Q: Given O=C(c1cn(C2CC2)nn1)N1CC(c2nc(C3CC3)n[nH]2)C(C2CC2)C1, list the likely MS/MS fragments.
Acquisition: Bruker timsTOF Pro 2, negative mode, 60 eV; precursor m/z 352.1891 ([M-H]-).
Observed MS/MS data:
(121.0648 25%);
(122.0730 33%);
(134.0697 17%);
(173.0969 12%);
(174.1048 100%);
(186.0891 8%);
(217.1510 13%)
